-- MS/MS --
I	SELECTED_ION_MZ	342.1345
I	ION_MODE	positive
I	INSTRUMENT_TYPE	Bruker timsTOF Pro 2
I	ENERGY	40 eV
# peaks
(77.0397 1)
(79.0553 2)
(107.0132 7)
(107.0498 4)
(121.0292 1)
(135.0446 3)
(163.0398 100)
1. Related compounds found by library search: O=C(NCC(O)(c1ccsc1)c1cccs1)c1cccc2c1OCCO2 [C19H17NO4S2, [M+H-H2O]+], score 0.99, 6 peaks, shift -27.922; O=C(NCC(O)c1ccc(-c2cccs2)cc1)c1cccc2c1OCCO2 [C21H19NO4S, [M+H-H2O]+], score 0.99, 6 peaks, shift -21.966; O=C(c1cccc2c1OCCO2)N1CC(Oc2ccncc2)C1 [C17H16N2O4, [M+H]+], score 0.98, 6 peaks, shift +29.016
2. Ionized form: [M+H]+
3. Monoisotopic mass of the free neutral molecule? 341.1263
4. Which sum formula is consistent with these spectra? C19H19NO5
5. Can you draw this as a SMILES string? Cc1cc(C)cc(C(NC(=O)c2cccc3c2OCCO3)C(=O)O)c1
